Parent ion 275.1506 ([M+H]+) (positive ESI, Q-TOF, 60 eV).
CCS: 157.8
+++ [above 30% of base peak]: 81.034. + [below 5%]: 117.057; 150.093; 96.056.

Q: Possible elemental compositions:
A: C14H18N4O2 (+1.3 ppm), C12H23N2O3P (-4.8 ppm), C13H23ClN2O2 (-5.4 ppm), C9H18F4N4O (+6.0 ppm), C8H20F2N4O4 (-7.1 ppm); 12 CHNOPSFCl formulas within 10 ppm
Q: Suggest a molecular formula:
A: C14H18N4O2
Q: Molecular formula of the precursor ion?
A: C14H19N4O2+
Q: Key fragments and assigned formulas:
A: 81.034 C5H5O+
Q: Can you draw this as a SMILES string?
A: CC(=O)Nc1ccn(C2CCN(Cc3ccco3)C2)n1
Q: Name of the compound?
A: N-(1-{1-[(furan-2-yl)methyl]pyrrolidin-3-yl}-1H-pyrazol-3-yl)acetamide
